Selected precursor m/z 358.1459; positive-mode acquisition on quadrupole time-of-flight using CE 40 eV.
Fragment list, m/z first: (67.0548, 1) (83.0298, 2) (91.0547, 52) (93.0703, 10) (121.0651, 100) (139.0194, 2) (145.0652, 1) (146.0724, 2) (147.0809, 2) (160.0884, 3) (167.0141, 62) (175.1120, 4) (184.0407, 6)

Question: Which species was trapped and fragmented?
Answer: [M+H]+
Question: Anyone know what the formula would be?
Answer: C20H20FNO4
Question: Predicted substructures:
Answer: carboxylic acid; amide; methoxy; benzene ring; aryl fluoride
Question: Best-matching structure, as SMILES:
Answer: COc1ccccc1C1(CNC(=O)c2ccc(C(=O)O)cc2F)CCC1
